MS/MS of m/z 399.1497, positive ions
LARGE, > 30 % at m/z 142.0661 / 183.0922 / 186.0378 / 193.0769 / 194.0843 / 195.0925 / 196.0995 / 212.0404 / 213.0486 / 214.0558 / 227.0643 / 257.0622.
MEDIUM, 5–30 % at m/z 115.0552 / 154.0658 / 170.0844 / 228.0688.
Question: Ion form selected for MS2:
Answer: [M+H]+
Question: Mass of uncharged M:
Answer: 398.1413
Question: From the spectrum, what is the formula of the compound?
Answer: C20H22N4O3S
Question: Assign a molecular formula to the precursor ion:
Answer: C20H23N4O3S+
Question: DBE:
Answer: 12
Question: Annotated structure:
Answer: COC(=O)N1CCC(NC(=O)c2cc3c(C)nn(-c4ccccc4C)c3s2)C1
Question: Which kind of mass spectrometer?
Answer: Bruker timsTOF Pro 2
Question: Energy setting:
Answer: 60 eV
Question: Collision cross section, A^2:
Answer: 204.6
